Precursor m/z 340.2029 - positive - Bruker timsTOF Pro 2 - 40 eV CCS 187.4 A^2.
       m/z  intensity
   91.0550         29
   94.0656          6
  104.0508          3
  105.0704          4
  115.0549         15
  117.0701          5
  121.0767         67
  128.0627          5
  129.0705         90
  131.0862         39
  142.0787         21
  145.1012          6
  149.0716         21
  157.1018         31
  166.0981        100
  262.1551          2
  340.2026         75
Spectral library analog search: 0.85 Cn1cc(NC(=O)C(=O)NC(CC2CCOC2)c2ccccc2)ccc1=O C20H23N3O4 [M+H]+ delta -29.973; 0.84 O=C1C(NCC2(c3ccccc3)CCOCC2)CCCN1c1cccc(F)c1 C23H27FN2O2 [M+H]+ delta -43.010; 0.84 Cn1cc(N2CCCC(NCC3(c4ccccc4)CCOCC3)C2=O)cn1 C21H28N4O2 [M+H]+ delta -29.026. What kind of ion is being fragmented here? [M+H]+. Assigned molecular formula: C20H25N3O2. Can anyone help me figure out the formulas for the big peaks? 166.0981 C8H12N3O+; 129.0705 C10H9+; 121.0767 C7H9N2+. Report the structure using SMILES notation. O=C(NC(CC1CCOC1)c1ccccc1)C1CCn2cncc2C1.
